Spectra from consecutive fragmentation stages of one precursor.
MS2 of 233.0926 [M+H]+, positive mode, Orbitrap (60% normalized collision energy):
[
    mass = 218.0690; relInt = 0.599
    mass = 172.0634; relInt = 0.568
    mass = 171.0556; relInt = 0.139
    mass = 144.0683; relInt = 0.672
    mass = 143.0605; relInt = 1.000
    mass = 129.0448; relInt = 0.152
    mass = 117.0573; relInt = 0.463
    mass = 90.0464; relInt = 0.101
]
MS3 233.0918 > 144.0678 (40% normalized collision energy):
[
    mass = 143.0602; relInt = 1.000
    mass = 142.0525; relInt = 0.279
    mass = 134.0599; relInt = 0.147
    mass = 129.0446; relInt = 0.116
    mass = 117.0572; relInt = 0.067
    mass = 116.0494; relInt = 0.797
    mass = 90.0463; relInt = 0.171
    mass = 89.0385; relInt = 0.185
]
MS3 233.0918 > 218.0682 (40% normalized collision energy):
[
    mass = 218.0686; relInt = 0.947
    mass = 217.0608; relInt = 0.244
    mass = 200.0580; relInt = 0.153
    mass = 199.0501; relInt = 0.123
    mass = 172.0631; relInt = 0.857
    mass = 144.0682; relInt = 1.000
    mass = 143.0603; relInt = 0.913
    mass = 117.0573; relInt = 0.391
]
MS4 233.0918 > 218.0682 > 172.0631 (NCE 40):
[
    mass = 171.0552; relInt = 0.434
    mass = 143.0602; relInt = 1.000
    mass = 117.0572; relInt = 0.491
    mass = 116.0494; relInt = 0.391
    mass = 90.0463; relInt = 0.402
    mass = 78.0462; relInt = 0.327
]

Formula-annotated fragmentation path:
C12H13N2O3+ -(C3H5O3)-> C9H8N2+
C12H13N2O3+ -(CH3)-> C11H10N2O3+ -(CH2O2)-> C10H8N2O+
1. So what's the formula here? C12H12N2O3
2. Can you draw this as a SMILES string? COc1ccc(C)cc1-n1cnc(C(=O)O)c1
